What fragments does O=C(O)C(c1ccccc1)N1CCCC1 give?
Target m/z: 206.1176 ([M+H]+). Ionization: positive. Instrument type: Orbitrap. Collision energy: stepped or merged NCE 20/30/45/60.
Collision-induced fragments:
strong (>30%): 206.118 79.054 135.044
medium (5-30%): 160.112 72.081 107.049 70.065 150.055 95.049 77.039
weak (<5%): 91.054 146.096
